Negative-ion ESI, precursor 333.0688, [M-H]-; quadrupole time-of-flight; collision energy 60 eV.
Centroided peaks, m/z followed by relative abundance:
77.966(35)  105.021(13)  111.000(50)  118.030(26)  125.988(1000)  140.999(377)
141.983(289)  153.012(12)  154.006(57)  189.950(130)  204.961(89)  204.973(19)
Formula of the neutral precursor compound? C13H19ClN2O4S. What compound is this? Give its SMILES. COc1ccc(S(=O)(=O)NCCCC(=O)N(C)C)cc1Cl.
